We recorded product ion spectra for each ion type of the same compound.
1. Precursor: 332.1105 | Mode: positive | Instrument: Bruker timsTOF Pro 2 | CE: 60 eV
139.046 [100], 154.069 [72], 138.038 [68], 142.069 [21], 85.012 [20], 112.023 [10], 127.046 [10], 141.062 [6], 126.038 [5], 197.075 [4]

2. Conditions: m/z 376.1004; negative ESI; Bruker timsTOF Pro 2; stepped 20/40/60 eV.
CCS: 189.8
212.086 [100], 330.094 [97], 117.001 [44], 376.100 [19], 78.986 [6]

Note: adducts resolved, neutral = 331.1032 from 332.1105 as [M+H]+, 331.1022 from 376.1004 as [M+HCOO]-.
Q: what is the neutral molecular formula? C13H21N3O3S2. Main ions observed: from the [M+HCOO]- precursor, 330.094 C13H20N3O3S2-, 212.086 C9H14N3OS-, 117.001 C4H5O2S-, 78.986 CH3O2S-. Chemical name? 1-(1,1-dioxo-1lambda6-thiolan-3-yl)-3-{2-[2-(propan-2-yl)-1,3-thiazol-4-yl]ethyl}urea. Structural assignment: CC(C)c1nc(CCNC(=O)NC2CCS(=O)(=O)C2)cs1.
